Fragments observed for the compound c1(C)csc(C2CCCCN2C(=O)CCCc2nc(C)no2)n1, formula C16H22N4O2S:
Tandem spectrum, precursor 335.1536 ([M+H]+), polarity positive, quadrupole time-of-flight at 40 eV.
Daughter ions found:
strong (>30%): 84.0808 [C5H10N+] 100.0217 [C4H6NS+] 153.0664 [C7H9N2O2+]
medium (5-30%): 83.0239 [C3H3N2O+] 97.0761 [C5H9N2+] 114.0376 [C5H8NS+] 125.0714 [C6H9N2O+] 166.0692 [C9H12NS+]
weak (<5%): 70.0651 [C4H8N+] 96.0443 [C5H6NO+] 112.0219 [C5H6NS+] 138.0371 [C7H8NS+]
Ion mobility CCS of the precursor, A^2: 169.3
